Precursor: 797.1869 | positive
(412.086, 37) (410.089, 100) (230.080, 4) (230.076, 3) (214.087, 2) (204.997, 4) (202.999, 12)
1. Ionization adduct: [2M+Na]+
2. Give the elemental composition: C19H18ClN3O4
3. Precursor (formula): C38H36Cl2N6NaO8+
4. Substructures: amide, benzene ring, aryl chloride
5. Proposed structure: CCOc1ccc(-c2nonc2NC(=O)c2ccc(Cl)cc2)cc1OCC
6. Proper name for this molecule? 4-chloro-N-[4-(3,4-diethoxyphenyl)-1,2,5-oxadiazol-3-yl]benzamide
7. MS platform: Bruker timsTOF Pro 2
8. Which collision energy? 40 eV
